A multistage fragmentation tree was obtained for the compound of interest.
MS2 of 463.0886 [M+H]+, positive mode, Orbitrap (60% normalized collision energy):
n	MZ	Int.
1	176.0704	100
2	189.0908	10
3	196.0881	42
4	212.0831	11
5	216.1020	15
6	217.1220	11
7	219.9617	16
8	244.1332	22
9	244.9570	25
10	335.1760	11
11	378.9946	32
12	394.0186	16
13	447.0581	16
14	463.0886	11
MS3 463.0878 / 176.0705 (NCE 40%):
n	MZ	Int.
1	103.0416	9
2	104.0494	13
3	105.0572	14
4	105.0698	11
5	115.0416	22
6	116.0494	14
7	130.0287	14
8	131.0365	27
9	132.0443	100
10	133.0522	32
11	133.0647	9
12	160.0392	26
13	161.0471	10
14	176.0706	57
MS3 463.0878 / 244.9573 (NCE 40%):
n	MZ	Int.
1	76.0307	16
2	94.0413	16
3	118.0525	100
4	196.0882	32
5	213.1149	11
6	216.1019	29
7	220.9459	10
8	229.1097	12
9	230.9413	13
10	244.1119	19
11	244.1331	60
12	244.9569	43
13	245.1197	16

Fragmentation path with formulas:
C21H24IN2O2+, minus C11H14IN gives C10H10NO2+
C21H24IN2O2+, minus C14H18O2 gives C7H6IN2+
1. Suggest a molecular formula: C21H23IN2O2
2. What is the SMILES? COc1cc2c(cc1OC)C(Nc1ccc(I)cc1)=NC1(CCCC1)C2
